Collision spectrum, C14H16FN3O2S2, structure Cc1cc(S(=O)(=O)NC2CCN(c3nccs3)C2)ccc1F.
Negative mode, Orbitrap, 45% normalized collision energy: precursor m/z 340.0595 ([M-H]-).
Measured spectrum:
[63.9619,38] = O2S-
[64.9697,61] = HO2S-
[97.9939,55] = C3H2N2S-
[109.0454,110] = C7H6F-
[113.0174,60] = C4H5N2S-
[124.0562,57]
[173.0071,999]
[188.0179,626]
[214.0339,32] = C9H9FNO2S-
[228.0492,289]
[340.0589,265] = C14H15FN3O2S2-
